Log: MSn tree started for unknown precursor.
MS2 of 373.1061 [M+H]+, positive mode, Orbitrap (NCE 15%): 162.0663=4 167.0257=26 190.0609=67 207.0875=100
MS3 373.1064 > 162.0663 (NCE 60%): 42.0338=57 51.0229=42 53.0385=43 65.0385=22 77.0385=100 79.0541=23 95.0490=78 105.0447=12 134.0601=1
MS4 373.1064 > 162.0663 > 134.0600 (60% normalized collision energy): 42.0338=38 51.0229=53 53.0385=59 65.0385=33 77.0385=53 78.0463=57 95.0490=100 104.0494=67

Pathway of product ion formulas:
C18H18ClN4O3+ -(C10H10ClNO2)-> C8H8N3O+ -(N2)-> C8H8NO+
FORMULA: C18H17ClN4O3
SMILES: Cc1nc2cc[nH]n2c(=O)c1CC(=O)NC1CCOc2c(Cl)cccc21
